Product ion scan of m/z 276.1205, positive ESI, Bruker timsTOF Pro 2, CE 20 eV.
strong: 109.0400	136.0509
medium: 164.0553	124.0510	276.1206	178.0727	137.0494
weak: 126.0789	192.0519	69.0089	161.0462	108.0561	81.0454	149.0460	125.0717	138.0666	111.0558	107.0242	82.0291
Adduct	[M+H]+
Formula	C11H13N7O2
Smiles	CC(C)c1noc(Cn2nnc3c(cnn3C)c2=O)n1
